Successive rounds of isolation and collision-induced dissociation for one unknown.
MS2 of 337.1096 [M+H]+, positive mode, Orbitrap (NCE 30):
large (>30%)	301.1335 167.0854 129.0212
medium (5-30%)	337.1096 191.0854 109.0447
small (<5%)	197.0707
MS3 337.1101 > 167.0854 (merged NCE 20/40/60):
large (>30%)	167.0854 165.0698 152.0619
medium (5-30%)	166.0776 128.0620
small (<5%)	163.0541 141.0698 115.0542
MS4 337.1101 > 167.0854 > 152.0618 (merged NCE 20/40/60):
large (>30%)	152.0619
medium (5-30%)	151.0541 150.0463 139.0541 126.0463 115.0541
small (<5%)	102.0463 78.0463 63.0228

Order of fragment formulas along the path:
C20H18ClN2O+ -(C7H7ClN2O)-> C13H11+ -(CH3)-> C12H8+
What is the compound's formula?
C20H17ClN2O
Proper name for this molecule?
N-(2-chloropyridin-3-yl)-3,3-diphenylpropanamide
Please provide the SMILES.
O=C(CC(c1ccccc1)c1ccccc1)Nc1cccnc1Cl
